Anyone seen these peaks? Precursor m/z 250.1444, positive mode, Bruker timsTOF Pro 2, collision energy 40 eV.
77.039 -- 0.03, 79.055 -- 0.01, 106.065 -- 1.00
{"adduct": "[M+H]+", "candidate_formulas": "C14H19NO3 (+2.5 ppm), C12H21F2NS (+3.4 ppm), C9H20ClN5O (+6.0 ppm), C8H20N5O2P (+6.7 ppm); 8 CHNOPSFCl formulas within 10 ppm", "formula": "C14H19NO3", "smiles": "COC(=O)Cc1ccc(NC(=O)CC(C)C)cc1"}
